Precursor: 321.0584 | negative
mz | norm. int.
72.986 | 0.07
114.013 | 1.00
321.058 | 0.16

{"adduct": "[M-H]-", "formula": "C14H15ClN4OS", "smiles": "Cc1nnc(NC(=O)NC(c2ccc(Cl)cc2)C2CC2)s1", "instrument": "Bruker timsTOF Pro 2", "collision_energy": "20/40/60 eV combined", "ccs": "190.4"}
